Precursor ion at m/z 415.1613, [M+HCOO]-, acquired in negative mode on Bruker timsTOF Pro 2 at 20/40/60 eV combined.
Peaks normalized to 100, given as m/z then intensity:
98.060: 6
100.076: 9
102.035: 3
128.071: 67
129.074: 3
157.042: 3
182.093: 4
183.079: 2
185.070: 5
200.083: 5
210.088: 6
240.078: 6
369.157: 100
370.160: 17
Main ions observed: 369.157 C19H21N4O4-, 240.078 C13H10N3O2-, 128.071 C6H10NO2-, 100.076 C5H10NO-, 98.060 C5H8NO-
Give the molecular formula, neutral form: C19H22N4O4
Rings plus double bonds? 11
Present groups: amide, lactam, alcohol, benzene ring
Elucidated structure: C=CCNC(=O)c1cccc(-c2noc(CN3CCCCC(O)C3=O)n2)c1
